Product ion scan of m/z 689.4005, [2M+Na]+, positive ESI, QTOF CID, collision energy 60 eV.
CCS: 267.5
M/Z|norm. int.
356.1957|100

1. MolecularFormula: C18H27N3O3
